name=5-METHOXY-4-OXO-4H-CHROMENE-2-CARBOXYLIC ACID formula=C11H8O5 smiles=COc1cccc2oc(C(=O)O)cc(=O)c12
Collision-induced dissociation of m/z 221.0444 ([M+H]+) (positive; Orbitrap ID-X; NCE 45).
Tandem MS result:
221.0442	76	C11H9O5+
206.0210	999	C10H6O5+
178.0262	195	C9H6O4+
162.0311	83	C9H6O3+
134.0362	43	C8H6O2+
